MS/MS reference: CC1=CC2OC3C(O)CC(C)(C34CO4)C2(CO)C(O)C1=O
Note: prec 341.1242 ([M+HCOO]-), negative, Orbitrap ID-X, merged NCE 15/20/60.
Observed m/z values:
# strong (> 30 %)
44.998
# medium (5–30 %)
341.122	265.107 [C14H17O5-]	295.117 [C15H19O6-]
